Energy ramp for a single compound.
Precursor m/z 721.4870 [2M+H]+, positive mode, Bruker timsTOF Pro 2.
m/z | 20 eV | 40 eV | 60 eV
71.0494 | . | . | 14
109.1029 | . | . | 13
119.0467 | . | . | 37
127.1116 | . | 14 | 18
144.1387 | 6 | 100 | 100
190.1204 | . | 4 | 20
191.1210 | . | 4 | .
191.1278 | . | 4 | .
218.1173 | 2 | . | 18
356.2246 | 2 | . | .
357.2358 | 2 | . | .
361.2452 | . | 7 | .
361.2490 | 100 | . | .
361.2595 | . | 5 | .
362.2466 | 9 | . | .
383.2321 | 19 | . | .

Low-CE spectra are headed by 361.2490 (C21H33N2O3+); high-CE spectra are headed by 144.1387 (C8H18NO+).
1. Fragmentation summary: 361.2490 C21H33N2O3+; 218.1173 C13H16NO2+; 144.1387 C8H18NO+; 127.1116 C8H15O+; 109.1029 C8H13+; 71.0494 C4H7O+
2. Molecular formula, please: C21H32N2O3
3. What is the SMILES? Cc1ccccc1C(=O)NC(C(=O)NC(C)CCC1CCCO1)C(C)C
